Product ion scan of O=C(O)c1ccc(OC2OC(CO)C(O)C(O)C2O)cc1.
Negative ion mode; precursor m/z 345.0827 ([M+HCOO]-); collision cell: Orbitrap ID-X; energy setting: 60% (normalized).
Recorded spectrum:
44.998 31 CHO2-
93.034 999 C6H5O-
137.024 205 C7H5O3-
